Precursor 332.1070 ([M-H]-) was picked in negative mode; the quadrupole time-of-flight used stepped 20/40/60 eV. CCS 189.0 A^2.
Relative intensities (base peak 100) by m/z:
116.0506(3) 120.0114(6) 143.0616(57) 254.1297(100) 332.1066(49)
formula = C16H19N3O3S
fragments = 254.1297 C15H16N3O-; 143.0616 C9H7N2-; 120.0114 C3H6NO2S-
groups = amide, sulfonamide, benzene ring, pyridine, piperidine
smiles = C1CCN(S(C)(=O)=O)CC1C(=O)Nc1cnc2ccccc2c1
